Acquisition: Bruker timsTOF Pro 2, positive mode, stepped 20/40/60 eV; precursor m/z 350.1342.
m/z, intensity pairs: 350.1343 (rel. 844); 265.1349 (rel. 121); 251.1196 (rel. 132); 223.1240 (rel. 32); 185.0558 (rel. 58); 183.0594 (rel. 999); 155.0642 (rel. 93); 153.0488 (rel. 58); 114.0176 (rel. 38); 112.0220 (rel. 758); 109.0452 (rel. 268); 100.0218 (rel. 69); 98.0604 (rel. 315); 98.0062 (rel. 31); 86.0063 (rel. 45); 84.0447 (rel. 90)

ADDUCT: [M+H]+
PRECURSOR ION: C17H21FN3O2S+
FORMULA: C17H20FN3O2S
GROUPS: amide; tertiary amine; benzene ring; morpholine; thiazole; aryl fluoride
SMILES: CN(Cc1ccccc1F)C(=O)CN1CCOC(c2nccs2)C1
